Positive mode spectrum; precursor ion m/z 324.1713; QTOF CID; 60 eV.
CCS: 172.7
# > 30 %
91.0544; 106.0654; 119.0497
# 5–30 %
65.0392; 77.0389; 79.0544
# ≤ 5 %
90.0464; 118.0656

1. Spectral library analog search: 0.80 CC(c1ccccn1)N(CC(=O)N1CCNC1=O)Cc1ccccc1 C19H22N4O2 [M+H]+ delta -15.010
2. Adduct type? [M+H]+
3. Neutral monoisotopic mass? 323.1634
4. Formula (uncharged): C19H21N3O2
5. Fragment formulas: 119.0497 C8H7O+, 106.0654 C7H8N+, 91.0544 C7H7+, 79.0544 C6H7+, 77.0389 C6H5+
6. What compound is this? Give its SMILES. CN(C)C(=O)c1cccc(CN2CC(=O)Nc3ccccc3C2)c1
